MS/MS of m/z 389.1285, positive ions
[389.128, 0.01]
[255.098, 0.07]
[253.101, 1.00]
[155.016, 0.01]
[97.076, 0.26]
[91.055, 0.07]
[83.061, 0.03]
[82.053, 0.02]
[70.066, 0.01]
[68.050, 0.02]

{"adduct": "[M+H]+", "candidate_formulas": "C18H20N4O4S (+1.8 ppm), C15H24ClF3N2O2S (+3.4 ppm), C19H13FN8O (+4.1 ppm), C17H23F2N2O2PS (+6.8 ppm); 151 CHNOPSFCl formulas within 10 ppm", "formula": "C18H20N4O4S", "precursor_ion": "C18H21N4O4S+", "smiles": "Cc1ccc(S(=O)(=O)N2CCN(Cc3nc(-c4ccco4)no3)CC2)cc1", "name": "1-{[3-(furan-2-yl)-1,2,4-oxadiazol-5-yl]methyl}-4-(4-methylbenzenesulfonyl)piperazine", "instrument": "Bruker timsTOF Pro 2", "collision_energy": "stepped 20/40/60 eV", "ccs": "194.3"}
